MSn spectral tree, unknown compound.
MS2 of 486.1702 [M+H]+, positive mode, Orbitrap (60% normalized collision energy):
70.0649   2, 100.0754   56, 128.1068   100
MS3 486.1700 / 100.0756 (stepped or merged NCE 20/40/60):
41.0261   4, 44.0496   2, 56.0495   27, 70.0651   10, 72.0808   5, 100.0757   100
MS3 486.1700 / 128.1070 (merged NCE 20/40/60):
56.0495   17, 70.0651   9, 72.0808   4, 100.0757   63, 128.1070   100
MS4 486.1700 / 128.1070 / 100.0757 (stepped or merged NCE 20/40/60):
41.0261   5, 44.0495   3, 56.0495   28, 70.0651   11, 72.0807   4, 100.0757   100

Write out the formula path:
C24H26ClFN5O3+, minus C19H16ClFN4O2 gives C5H10NO+
C24H26ClFN5O3+, minus C17H12ClFN4O2 gives C7H14NO+, minus C2H4 gives C5H10NO+
formula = C24H25ClFN5O3
name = Canertinib
smiles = C=CC(=O)Nc1cc2c(Nc3ccc(F)c(Cl)c3)ncnc2cc1OCCCN1CCOCC1
